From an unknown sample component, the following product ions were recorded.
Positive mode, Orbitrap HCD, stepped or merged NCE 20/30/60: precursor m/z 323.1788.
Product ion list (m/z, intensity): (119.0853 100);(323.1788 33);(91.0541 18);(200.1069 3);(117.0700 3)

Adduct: [M+H]+
Formula: C17H26N2O2S
Name: N-{1-[(2,5-dimethylphenyl)methyl]piperidin-3-yl}cyclopropanesulfonamide
Smiles: c1c(C)ccc(C)c1CN1CCCC(NS(=O)(=O)C2CC2)C1
